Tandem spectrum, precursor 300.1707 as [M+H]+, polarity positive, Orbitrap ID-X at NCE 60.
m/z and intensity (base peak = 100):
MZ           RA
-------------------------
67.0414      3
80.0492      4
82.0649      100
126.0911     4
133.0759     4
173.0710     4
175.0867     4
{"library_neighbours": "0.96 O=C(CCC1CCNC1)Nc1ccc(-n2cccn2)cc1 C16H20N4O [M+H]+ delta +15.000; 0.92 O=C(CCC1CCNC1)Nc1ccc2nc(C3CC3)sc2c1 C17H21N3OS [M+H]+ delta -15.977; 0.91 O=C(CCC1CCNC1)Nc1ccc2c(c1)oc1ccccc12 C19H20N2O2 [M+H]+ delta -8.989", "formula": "C17H21N3O2", "smiles": "Cc1ncc(-c2ccc(NC(=O)CCC3CCNC3)cc2)o1"}
